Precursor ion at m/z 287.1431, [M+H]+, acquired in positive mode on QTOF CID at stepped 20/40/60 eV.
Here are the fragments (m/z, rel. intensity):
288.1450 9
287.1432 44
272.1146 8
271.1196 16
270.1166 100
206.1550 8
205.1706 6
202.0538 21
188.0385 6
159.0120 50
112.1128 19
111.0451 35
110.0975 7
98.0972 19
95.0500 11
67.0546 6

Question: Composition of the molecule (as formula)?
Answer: C13H22N2O3S
Question: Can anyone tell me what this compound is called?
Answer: 1-{1-[(2,5-dimethylfuran-3-yl)sulfonyl]-3-methylpiperidin-2-yl}methanamine
Question: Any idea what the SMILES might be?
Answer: Cc1cc(S(=O)(=O)N2CCCC(C)C2CN)c(C)o1
